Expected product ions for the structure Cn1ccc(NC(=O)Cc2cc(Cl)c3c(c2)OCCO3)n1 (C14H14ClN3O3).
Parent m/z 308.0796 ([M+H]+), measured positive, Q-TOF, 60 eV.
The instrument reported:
75.0230=32
91.0550=50
98.0719=34
102.0468=13
111.0004=29
138.9953=17
155.0264=25
157.0060=100
165.0107=23
183.0213=42
